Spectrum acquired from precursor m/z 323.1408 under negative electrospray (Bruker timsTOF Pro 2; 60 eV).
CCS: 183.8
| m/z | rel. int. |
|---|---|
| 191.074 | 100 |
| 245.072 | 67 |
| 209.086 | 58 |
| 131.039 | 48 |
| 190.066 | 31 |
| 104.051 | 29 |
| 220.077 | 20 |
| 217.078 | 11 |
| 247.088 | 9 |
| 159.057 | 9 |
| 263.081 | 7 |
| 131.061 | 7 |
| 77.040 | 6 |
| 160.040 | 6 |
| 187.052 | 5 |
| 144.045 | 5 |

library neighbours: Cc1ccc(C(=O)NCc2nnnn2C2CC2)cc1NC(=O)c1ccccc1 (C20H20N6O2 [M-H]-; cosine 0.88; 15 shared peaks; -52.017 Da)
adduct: [M-H]-
formula: C19H20N2O3
precursor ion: C19H19N2O3-
fragments: 245.072 C16H9N2O-; 209.086 C14H11NO-; 191.074 C14H9N-; 190.066 C14H8N-; 131.039 C8H5NO-
rdbe: 11
smiles: COC1CN(C(=O)c2ccc(C)c(NC(=O)c3ccccc3)c2)C1
